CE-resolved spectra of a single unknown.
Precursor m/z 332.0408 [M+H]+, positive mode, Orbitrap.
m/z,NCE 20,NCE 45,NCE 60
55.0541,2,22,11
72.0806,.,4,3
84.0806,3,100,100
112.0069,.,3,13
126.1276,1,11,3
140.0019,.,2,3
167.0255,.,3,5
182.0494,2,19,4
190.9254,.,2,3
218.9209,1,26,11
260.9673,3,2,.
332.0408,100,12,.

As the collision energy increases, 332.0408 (C14H20BrClNO+) gives way to 84.0806 (C5H10N+) as the dominant ion.
Best-fit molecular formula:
C14H19BrClNO
Output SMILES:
Clc1cc(Br)ccc1OCCCCN1CCCC1
Any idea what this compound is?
1-[4-(4-bromo-2-chlorophenoxy)butyl]pyrrolidine
